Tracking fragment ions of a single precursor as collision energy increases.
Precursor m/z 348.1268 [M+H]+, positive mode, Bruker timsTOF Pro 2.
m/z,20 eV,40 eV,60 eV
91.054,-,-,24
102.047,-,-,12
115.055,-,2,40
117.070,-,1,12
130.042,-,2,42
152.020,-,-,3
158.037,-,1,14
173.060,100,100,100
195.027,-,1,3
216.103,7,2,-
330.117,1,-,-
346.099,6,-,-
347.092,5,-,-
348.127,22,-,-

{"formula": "C18H21NO4S", "name": "3-cyclopropyl-4-(5-ethyl-1-benzofuran-3-carbonyl)-1lambda6-thiomorpholine-1,1-dione", "smiles": "CCc1ccc2occ(C(=O)N3CCS(=O)(=O)CC3C3CC3)c2c1"}
